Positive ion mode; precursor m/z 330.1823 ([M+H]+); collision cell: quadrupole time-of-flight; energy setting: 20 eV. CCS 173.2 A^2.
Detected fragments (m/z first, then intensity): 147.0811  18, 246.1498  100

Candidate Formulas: C12H29Cl2N5O (+0.3 ppm), C18H23N3O3 (+3.3 ppm), C18H26ClF2N (+8.6 ppm); 35 CHNOPSFCl formulas within 10 ppm
Formula: C18H23N3O3
Fragments: 246.1498 C15H20NO2+, 147.0811 C10H11O+
Groups: tertiary amine, benzene ring, morpholine
Smiles: Cc1noc(C2C(C)OCCN2CCc2ccc3c(c2)CCO3)n1
